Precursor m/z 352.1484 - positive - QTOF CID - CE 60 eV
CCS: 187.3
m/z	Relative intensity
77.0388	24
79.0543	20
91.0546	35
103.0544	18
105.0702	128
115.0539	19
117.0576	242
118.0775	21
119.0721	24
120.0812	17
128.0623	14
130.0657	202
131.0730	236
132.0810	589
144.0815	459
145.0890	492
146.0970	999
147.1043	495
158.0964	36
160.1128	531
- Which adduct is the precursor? [M+H]+
- So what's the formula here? C20H21N3OS
- Peak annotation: 160.1128 C11H14N+, 147.1043 C10H13N+, 146.0970 C10H12N+, 145.0890 C10H11N+, 144.0815 C10H10N+, 132.0810 C9H10N+, 131.0730 C9H9N+, 117.0576 C8H7N+
- RDB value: 12
- Which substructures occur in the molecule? amide, aniline nitrogen, nitrile, benzene ring, thiophene
- SMILES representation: Cc1ccc2c(c1)CCCN2CC(=O)Nc1sc2c(c1C#N)CCC2
